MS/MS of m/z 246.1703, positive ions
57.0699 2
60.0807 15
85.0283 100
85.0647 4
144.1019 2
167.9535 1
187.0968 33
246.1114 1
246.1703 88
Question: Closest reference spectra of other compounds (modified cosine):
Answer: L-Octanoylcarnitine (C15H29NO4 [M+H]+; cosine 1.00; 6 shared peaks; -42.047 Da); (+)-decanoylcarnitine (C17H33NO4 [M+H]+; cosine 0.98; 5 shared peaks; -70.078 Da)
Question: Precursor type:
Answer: [M]+
Question: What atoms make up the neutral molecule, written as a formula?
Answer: C12H24NO4+
Question: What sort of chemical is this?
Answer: Organonitrogen compounds / Quaternary ammonium salts
Question: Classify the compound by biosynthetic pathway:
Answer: Fatty acids; Fatty esters; Fatty acyl carnitines
Question: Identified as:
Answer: isovaleryl-l-carnitine
Question: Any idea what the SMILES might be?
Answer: CC(C)CC(=O)OC(CC(=O)O)C[N+](C)(C)C
Question: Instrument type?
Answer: Orbitrap ID-X
Question: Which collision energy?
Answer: 20% (normalized)
